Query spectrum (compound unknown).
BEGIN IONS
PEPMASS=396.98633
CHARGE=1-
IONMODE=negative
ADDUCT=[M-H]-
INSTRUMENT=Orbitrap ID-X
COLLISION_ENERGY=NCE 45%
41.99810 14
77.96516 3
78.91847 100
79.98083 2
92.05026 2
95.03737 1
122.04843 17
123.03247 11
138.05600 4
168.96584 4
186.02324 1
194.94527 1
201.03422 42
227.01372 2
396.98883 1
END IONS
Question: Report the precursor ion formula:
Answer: C15H14BrN2O4S-
Question: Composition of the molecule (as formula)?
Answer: C15H15BrN2O4S
Question: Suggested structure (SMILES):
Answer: COc1ncc(C)cc1S(=O)(=O)NC(=O)Cc1ccc(Br)cc1
